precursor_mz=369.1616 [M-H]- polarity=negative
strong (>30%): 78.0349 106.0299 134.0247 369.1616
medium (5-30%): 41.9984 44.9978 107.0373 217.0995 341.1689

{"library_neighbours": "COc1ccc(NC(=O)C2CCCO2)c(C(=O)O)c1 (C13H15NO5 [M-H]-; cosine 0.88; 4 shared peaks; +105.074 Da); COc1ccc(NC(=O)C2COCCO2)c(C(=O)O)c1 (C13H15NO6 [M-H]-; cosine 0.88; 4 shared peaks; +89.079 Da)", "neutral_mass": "370.1693", "candidate_formulas": "C18H27ClF4O (+0.6 ppm), C21H23FN2O3 (-1.1 ppm), C16H24ClFN6O (+1.2 ppm), C24H22N2O2 (+2.0 ppm), C14H29ClFN4O2P (-3.2 ppm); 37 CHNOPSFCl formulas within 5 ppm", "formula": "C21H23FN2O3", "diagnostic_ions": "41.9984 = cyanate", "rdbe": "11", "smiles": "CC(c1ccccc1F)N1CCC(C(=O)Nc2ccc3c(c2)OCO3)CC1", "instrument": "Orbitrap ID-X, MSn scans merged into one pseudo-MS2", "collision_energy": "stepped or merged NCE 20/40/45/60"}
